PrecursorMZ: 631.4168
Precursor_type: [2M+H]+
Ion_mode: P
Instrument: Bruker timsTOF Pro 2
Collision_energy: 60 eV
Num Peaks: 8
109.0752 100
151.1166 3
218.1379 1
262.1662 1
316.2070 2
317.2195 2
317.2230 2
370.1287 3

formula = C17H25N5O
name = (2R,3S)-2-[1-(cyclopropylmethyl)-1H-pyrazol-4-yl]-N-[(1,5-dimethyl-1H-pyrazol-4-yl)methyl]oxolan-3-amine
smiles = Cc1c(CNC2CCOC2c2cnn(CC3CC3)c2)cnn1C
